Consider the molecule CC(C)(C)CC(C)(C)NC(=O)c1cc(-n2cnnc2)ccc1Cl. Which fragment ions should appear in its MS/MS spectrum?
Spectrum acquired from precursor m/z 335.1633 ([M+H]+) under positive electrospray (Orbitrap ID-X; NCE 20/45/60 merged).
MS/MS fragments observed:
335.1629:100[C17H24ClN4O+] 223.0381:99[C9H8ClN4O+] 178.0166:12[C8H5ClN3+] 196.0271:8 153.0212:5 179.0006:3 180.0322:3[C8H7ClN3+]
